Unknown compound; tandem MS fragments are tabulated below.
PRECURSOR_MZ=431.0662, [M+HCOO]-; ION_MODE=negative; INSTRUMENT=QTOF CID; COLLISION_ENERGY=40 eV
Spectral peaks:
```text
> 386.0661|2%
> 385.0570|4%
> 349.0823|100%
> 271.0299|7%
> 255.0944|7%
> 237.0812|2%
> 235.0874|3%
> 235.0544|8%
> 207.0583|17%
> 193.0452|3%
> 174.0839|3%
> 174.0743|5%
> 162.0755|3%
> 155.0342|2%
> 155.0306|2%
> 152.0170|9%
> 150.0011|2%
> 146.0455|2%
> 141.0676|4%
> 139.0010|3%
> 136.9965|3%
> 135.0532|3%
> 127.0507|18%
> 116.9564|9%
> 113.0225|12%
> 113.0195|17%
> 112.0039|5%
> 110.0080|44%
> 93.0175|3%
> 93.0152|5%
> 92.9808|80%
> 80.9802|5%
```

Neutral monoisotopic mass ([M+HCOO]-): 431.0662 - 44.9982 = 386.0680 Da
200 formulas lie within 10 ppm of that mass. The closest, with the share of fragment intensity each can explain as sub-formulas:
C13H18F3N2O4PS +0.8 ppm, 100%
C12H15ClN8O3S +0.9 ppm, 99%
C10H17ClF2N8S2 +1.5 ppm, 100%
C17H17ClF2N2O2S +3.3 ppm, 100%
In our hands C17H17ClF2N2O2S and C10H17ClF2N8S2 covered the product ions equally; we went with C17H17ClF2N2O2S (+3.3 ppm, RDBE 9).
Key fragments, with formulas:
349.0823 C17H15F2N2O2S-, loss of CH3ClO2
152.0170 C7H6NOS-, loss of C11H12ClF2NO3
127.0507 C5H7N2O2-, loss of C13H11ClF2O2S
113.0225 C6H3F2-, loss of C12H15ClN2O4S
92.9808 C5HS-, loss of C13H17ClF2N2O4
Fragment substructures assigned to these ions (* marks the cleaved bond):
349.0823 *c1ccc(CNC(=O)CN2CCOC(c3ccc(F)cc3F)C2)s1
152.0170 *CC(=O)NCc1ccc(*)s1
113.0225 *c1ccc(F)cc1F
92.9808 *Cc1ccc(*)s1
So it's C1CN(CC(=O)NCc2ccc(Cl)s2)CC(c2ccc(F)cc2F)O1, which fits C17H17ClF2N2O2S.
